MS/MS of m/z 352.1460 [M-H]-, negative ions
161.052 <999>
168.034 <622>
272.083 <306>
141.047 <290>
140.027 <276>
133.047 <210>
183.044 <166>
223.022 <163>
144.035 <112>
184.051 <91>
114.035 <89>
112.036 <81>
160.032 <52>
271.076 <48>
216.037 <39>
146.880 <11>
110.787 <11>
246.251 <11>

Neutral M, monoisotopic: 353.1540
Candidate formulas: C20H20FN3O2 (-1.9 ppm), C14H26Cl2FN5 (-4.7 ppm), C18H19F4N3 (+5.0 ppm), C20H23N3OS (-8.2 ppm); 52 CHNOPSFCl formulas within 10 ppm
Elemental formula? C20H20FN3O2
Determine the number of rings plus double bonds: 12
Compound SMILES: O=C(NC(CCCO)c1ccccc1)c1c[nH]nc1-c1ccccc1F
Instrument: Bruker timsTOF Pro 2
Energy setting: 60 eV
Collision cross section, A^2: 197.9
